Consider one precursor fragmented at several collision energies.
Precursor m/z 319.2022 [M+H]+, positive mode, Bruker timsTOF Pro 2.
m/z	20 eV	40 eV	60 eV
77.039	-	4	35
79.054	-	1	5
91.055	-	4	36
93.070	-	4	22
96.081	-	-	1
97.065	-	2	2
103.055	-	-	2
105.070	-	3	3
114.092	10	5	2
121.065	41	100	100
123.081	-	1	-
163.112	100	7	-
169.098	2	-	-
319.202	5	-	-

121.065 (C8H9O+) becomes the base peak at high energy, while 163.112 (C11H15O+) holds that role at low energy.
1. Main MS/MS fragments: 163.112 C11H15O+, 121.065 C8H9O+, 93.070 C7H9+, 91.055 C7H7+, 77.039 C6H5+
2. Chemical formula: C18H26N2O3
3. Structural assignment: Cc1ccc(CNC(=O)NC2CC3CCC2O3)c(OC(C)C)c1
